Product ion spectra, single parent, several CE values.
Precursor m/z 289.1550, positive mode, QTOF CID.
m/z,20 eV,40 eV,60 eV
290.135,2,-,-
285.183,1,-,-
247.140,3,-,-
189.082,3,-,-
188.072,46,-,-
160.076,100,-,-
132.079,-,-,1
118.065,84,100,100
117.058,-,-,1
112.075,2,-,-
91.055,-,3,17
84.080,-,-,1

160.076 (C10H10NO+) dominates at low energy and 118.065 (C8H8N+) at high energy.
adduct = [M+H]+
fragments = 188.072 C11H10NO2+; 160.076 C10H10NO+; 118.065 C8H8N+; 91.055 C7H7+
formula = C16H20N2O3
smiles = O1CCN(C(=O)C2Cc3ccccc3N2C(C)=O)CC1C
